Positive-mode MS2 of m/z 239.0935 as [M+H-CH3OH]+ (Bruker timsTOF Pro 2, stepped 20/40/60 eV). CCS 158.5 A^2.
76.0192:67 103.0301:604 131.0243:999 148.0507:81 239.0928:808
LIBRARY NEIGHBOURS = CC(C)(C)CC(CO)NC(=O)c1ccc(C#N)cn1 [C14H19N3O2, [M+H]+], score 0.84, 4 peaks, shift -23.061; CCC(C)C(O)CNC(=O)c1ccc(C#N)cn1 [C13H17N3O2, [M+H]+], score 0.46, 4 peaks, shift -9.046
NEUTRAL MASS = 270.1117
FORMULA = C14H14N4O2
PRECURSOR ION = C13H11N4O+
SMILES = COC1(c2noc(-c3ccc(C#N)nc3)n2)CCCC1
